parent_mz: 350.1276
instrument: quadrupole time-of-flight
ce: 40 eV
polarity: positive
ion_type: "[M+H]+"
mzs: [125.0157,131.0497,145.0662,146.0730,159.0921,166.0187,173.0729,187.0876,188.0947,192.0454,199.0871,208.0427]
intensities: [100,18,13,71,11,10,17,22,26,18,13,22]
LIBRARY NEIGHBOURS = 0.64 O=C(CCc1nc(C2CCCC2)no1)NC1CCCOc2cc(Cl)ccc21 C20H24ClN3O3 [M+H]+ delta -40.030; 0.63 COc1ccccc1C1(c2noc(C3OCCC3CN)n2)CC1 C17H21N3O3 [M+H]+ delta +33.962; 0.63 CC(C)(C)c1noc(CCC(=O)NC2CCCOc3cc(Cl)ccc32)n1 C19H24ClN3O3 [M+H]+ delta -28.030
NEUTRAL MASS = 349.1193
FORMULA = C17H20ClN3O3
NAME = 1-[(2S,3S)-2-{3-[1-(5-chloro-2-methoxyphenyl)cyclopropyl]-1,2,4-oxadiazol-5-yl}oxolan-3-yl]methanamine
SMILES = COc1ccc(Cl)cc1C1(c2noc(C3OCCC3CN)n2)CC1
